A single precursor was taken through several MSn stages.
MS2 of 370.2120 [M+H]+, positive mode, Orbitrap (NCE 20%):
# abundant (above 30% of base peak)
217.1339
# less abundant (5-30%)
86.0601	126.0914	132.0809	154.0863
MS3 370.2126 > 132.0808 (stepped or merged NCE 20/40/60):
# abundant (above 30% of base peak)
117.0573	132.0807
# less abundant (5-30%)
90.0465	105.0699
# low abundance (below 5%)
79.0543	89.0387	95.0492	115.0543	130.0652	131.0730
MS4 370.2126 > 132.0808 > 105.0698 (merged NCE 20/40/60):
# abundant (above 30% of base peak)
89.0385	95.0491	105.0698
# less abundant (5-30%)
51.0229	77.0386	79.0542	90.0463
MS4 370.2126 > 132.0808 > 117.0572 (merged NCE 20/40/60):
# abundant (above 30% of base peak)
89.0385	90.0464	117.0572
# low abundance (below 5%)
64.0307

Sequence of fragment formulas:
C21H28N3O3+ -(C12H18N2O3)-> C9H10N+ -(CHN)-> C8H9+
C21H28N3O3+ -(C12H18N2O3)-> C9H10N+ -(CH3)-> C8H7N+
- Elemental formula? C21H27N3O3
- Proposed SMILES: CC(NC(=O)C1CCC1)C(=O)N1CCOCC1Cc1c[nH]c2ccccc12
